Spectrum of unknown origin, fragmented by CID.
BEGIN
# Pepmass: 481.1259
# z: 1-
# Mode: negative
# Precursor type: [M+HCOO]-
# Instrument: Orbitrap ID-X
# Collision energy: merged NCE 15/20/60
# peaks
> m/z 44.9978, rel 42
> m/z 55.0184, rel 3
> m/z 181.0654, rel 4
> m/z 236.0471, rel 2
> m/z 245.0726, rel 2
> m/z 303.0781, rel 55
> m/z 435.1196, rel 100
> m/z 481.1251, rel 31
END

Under [M+HCOO]-, neutral M equals 481.1259 - 44.9982 = 436.1277 Da.
Considering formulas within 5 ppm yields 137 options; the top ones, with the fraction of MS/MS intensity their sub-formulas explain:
C16H20N8O5S -0.1 ppm, 100%
C13H22Cl2F4N8 -0.8 ppm, 100%
C22H25ClO7 -2.7 ppm, 100%
Candidate C22H25ClO7 preferred (-2.7 ppm, RDBE 10); candidates such as C16H20N8O5S achieve the same coverage only with more heteroatom kinds.
Can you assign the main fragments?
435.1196 C22H24ClO7-, loss of formic acid from the adduct (CH2O2)
303.0781 C17H16ClO3-, loss of C6H10O6
181.0654 C13H9O-, loss of C10H17ClO8
Which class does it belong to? Benzene and substituted derivatives / Diphenylmethanes
The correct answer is Ertugliflozin, C22H25ClO7, SMILES CCOc1ccc(Cc2cc(C34OCC(CO)(O3)C(O)C(O)C4O)ccc2Cl)cc1.
